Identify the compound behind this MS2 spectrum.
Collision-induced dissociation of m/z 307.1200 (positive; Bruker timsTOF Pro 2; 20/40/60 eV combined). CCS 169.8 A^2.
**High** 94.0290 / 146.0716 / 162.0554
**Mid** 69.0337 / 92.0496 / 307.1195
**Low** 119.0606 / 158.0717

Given [M+H]+, one obtains M = 307.1200 - 1.0073 = 306.1127 Da.
formula_candidates=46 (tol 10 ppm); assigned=C17H14N4O2; error=+3.4 ppm; rdbe=13
Fragment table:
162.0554 C9H8NO2+, loss of C8H7N3
146.0716 C8H8N3+, loss of C9H7NO2
94.0290 C5H4NO+, loss of C12H11N3O
92.0496 C6H6N+, loss of C11H9N3O2
69.0337 C4H5O+, loss of C13H10N4O
Which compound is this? 2-(1-{[2-(furan-2-yl)-5-methyl-1,3-oxazol-4-yl]methyl}-1H-imidazol-2-yl)pyridine, C17H14N4O2, SMILES Cc1oc(-c2ccco2)nc1Cn1ccnc1-c1ccccn1.
